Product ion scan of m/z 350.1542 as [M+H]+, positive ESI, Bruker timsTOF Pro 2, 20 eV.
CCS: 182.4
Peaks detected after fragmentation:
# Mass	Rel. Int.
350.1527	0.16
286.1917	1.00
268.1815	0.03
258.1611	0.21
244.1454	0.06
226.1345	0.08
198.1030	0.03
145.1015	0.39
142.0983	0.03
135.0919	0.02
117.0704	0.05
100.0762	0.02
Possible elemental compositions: C15H17F2N7O (+1.9 ppm), C17H23N3O3S (+2.6 ppm), C12H24ClN7OS (+5.1 ppm); 61 CHNOPSFCl formulas within 10 ppm
Neutral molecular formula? C17H23N3O3S
Can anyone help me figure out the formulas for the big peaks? 145.1015 C11H13+, 117.0704 C9H9+
Canonical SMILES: CCCn1c(CO)nnc1S(=O)(=O)Cc1ccc(C2CCC2)cc1
